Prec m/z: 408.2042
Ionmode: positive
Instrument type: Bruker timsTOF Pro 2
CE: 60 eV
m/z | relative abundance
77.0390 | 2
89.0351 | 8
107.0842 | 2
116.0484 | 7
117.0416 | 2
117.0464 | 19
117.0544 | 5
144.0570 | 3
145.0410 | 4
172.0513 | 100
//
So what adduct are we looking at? [M+H]+
What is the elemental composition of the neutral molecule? C22H25N5O3
Inferred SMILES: Cc1cccc(NC(=O)CN(CCOC)C(=O)c2cnn(-c3ccccc3)n2)c1C
Proposed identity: N-(2,3-dimethylphenyl)-2-[N-(2-methoxyethyl)-1-(2-phenyl-2H-1,2,3-triazol-4-yl)formamido]acetamide
